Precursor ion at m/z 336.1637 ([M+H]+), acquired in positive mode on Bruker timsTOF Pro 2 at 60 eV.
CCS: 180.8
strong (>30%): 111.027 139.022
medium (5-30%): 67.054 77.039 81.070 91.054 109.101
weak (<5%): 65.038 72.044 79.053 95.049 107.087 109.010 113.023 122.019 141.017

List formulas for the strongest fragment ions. 139.022 C7H7OS+; 111.027 C6H7S+; 67.054 C5H7+. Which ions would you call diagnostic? 77.039 = phenyl. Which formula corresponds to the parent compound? C18H25NO3S. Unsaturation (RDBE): 7. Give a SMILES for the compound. Cc1ccc(S(=O)(=O)CCC(=O)NCCC2=CCCCC2)cc1.
